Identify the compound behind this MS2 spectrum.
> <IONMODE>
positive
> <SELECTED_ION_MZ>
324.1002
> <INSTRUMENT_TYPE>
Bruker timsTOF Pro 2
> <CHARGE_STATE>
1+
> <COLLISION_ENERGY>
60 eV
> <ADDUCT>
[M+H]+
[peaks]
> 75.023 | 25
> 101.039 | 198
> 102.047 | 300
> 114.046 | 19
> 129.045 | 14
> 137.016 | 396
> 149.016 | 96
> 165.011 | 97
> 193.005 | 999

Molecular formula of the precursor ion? C16H19ClNO4+
Write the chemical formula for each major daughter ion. 193.005 C10H6ClO2+, 137.016 C8H6Cl+, 102.047 C8H6+
Which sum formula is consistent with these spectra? C16H18ClNO4
Number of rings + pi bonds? 8
Record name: propan-2-yl 3-[(5-chloro-3-methyl-1-benzofuran-2-yl)formamido]propanoate
Molecular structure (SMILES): Cc1c(C(=O)NCCC(=O)OC(C)C)oc2ccc(Cl)cc12
